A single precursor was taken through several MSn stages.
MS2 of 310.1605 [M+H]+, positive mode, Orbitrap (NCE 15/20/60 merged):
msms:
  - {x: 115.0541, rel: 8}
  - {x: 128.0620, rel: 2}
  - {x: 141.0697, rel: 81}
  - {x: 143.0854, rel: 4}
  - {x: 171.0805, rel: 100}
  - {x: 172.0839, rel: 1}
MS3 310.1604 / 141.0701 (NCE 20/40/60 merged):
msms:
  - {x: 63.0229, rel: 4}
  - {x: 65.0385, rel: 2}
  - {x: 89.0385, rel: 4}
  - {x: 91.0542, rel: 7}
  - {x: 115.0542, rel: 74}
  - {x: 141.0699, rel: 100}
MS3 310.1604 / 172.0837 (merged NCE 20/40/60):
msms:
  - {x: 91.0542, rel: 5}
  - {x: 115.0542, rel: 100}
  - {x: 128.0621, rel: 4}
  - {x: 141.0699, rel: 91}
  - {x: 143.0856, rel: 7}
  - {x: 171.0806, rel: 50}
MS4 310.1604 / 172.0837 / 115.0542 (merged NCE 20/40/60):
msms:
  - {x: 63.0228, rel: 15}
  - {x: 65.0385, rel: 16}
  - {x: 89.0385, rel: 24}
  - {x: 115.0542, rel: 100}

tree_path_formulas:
C20H21FNO+, minus C9H12FNO gives C11H9+
{"formula": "C20H20FNO", "smiles": "COc1ccc2ccccc2c1CNCCc1ccccc1F"}
